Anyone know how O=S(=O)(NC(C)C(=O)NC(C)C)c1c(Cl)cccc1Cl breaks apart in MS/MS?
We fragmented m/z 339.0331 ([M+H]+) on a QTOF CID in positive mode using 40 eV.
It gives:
108.9851   5.3
123.0230   5.6
124.0075   4.3
132.9611   6.5
144.9614   77.1
160.9561   72.3
172.9674   27.3
192.9281   6.6
208.9230   100.0
251.9645   11.5
